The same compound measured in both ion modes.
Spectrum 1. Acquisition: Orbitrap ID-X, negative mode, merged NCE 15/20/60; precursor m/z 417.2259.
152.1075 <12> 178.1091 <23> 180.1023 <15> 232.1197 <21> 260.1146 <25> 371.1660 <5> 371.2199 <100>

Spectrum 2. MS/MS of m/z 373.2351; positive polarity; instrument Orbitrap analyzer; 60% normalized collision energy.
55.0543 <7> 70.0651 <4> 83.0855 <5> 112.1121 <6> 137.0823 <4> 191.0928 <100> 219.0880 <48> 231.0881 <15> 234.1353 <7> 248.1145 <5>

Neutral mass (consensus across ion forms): 372.2277 from 417.2259 as [M+HCOO]-; 372.2278 from 373.2351 as [M+H]+
FORMULA	C19H28N6O2
FRAGMENTS	from the [M+H]+ precursor, 234.1353 C11H16N5O+, 231.0881 C11H11N4O2+, 219.0880 C10H11N4O2+, 191.0928 C9H11N4O+, 55.0543 C4H7+
SMILES	O=C(Nc1cnc(N2CCNCC2)nc1)C1CC(=O)N(C2CCCCC2)C1
NAME	1-cyclohexyl-5-oxo-N-[2-(piperazin-1-yl)pyrimidin-5-yl]pyrrolidine-3-carboxamide
